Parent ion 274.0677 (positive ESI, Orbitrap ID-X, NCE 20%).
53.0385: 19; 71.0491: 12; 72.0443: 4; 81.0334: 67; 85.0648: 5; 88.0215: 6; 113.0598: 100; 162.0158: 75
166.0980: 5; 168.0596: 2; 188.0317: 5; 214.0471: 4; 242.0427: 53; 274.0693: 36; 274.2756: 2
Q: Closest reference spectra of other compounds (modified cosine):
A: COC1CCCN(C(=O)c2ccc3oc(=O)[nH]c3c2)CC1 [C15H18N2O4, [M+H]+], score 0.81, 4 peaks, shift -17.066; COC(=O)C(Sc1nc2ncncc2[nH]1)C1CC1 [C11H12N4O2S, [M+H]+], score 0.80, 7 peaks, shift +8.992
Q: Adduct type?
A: [M+H]+
Q: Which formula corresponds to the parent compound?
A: C10H15N3O2S2
Q: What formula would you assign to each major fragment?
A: 242.0427 C9H12N3OS2+; 162.0158 C4H8N3S2+; 113.0598 C6H9O2+; 81.0334 C5H5O+; 53.0385 C4H5+
Q: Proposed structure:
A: O(C)C(=O)C(Sc1nnc(N(C)C)s1)C1CC1
